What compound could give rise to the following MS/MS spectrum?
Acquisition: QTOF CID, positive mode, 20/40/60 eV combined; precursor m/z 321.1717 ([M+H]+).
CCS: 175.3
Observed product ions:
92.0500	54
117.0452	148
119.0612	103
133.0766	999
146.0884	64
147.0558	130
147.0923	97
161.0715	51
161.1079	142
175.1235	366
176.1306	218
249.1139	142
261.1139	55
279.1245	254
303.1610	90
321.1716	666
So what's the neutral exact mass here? 320.1637
Which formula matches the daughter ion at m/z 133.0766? C8H9N2+
Neutral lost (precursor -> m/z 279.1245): C3H6
Identify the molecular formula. C19H20N4O
Q: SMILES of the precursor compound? Cc1nc(C(=O)N2c3ccccc3N(C)CCC2C)ccc1C#N
